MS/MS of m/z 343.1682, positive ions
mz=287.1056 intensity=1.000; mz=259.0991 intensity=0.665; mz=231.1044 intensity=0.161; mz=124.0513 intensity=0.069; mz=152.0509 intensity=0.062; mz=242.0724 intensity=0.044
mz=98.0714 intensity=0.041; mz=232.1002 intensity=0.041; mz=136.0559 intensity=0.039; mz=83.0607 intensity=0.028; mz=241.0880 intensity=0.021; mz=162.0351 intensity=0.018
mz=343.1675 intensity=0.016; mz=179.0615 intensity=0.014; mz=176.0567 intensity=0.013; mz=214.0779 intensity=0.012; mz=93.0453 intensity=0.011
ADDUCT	[M+H]+
NEUTRAL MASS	342.1604
FORMULA	C17H19FN6O
SMILES	Cc1cc(NC(=O)c2cn(-c3ccc(F)cc3)nn2)n(C(C)(C)C)n1
INSTRUMENT	Bruker timsTOF Pro 2
COLLISION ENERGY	20 eV
CCS	187.1
